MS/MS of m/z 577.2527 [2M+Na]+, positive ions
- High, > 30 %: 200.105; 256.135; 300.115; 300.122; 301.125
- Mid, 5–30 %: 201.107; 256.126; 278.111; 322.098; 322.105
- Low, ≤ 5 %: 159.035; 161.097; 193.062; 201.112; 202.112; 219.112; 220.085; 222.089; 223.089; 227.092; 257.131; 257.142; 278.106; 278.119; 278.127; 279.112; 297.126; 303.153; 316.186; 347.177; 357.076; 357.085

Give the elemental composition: C15H19NO4
Structure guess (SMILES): COc1ccccc1C1(CNC(=O)C(C)C(=O)O)CC1
Which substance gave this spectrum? 2-({[1-(2-methoxyphenyl)cyclopropyl]methyl}carbamoyl)-2-methylacetic acid
MS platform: Bruker timsTOF Pro 2
Energy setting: stepped 20/40/60 eV
CCS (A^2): 238.8
